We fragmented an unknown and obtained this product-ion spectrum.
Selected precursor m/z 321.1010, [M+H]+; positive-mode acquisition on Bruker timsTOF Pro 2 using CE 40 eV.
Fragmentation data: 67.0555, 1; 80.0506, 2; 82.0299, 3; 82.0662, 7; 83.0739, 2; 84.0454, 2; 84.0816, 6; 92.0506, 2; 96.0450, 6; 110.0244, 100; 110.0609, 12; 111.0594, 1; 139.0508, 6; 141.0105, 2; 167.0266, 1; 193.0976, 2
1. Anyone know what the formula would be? C16H17ClN2O3
2. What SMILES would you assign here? Cc1cc(C(=O)N2CCC(Oc3ccccc3Cl)CC2)no1
